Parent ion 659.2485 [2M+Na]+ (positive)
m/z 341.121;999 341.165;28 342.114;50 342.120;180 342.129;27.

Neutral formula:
C13H17F3N4O2
Instrument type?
Bruker timsTOF Pro 2
Collision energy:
40 eV
CCS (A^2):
268.7
